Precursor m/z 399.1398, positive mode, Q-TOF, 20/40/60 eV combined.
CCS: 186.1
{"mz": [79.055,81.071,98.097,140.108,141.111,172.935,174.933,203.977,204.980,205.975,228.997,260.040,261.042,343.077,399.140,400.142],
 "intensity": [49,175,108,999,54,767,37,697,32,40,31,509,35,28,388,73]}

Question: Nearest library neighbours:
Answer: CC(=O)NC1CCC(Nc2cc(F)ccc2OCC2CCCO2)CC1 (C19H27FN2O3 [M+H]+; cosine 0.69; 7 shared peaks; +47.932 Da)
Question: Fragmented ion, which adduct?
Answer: [M+H]+
Question: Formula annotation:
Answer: C17H27BrN4O2
Question: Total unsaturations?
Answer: 6
Question: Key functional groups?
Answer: amide; pyrazole; aryl bromide
Question: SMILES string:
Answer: CC(=O)NC1CCC(N(C)C(=O)c2nn(C(C)(C)C)cc2Br)CC1
